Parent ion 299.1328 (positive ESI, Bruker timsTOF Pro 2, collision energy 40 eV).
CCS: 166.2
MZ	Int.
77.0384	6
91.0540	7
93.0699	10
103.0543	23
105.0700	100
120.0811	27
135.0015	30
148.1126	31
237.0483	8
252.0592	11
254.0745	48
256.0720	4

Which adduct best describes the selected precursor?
[M+H]+
Anyone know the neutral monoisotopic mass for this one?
298.1252
What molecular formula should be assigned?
C16H18N4S
Note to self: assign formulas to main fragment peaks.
254.0745 C14H12N3S+; 148.1126 C10H14N+; 105.0700 C8H9+
Which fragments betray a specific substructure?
91.0540 = benzyl/tropylium; 77.0384 = phenyl
What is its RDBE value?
10
Detected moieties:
tertiary amine, benzene ring, thiophene, pyrimidine
Enter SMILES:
c1ccc(CNc2ncnc3ccsc23)c(CN(C)C)c1
